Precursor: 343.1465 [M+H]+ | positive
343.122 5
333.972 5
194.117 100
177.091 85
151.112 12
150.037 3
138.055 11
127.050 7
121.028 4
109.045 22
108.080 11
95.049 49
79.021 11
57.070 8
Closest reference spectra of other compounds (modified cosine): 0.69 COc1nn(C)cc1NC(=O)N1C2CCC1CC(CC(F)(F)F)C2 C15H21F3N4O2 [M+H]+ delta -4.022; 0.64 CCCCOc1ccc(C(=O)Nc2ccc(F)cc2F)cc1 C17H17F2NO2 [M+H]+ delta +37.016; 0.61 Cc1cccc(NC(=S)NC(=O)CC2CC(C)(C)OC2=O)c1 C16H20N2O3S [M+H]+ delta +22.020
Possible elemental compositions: C20H23O3P (+2.2 ppm), C19H22N2O2S (-2.9 ppm), C13H21F3N2O5 (-3.0 ppm), C12H27N2O5PS (+4.1 ppm), C15H18N8S (+5.0 ppm); 34 CHNOPSFCl formulas within 5 ppm
What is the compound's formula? C19H22N2O2S
Detected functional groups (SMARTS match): amide, aniline nitrogen, benzene ring
2D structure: CCCCOc1cccc(C(=O)NC(=S)Nc2ccc(C)cc2)c1
Which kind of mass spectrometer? Orbitrap ID-X
Which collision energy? NCE 30
